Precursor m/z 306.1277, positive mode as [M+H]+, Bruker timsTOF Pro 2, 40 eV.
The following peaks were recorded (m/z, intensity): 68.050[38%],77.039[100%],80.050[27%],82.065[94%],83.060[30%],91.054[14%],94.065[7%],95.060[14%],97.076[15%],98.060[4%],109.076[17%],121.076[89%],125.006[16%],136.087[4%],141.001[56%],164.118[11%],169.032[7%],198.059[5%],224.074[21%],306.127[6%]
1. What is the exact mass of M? 305.1198
2. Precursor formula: C15H20N3O2S+
3. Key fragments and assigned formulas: 121.076 C7H9N2+, 82.065 C5H8N+, 77.039 C6H5+
4. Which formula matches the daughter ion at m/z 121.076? C7H9N2+
5. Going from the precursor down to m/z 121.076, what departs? C8H11NO2S
6. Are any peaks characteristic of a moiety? 77.039 = phenyl
7. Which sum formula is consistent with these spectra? C15H19N3O2S
8. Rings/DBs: 8
9. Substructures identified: tertiary amine, benzene ring, pyrazole
10. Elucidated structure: Cc1cnn(C2CN(CCS(=O)(=O)c3ccccc3)C2)c1
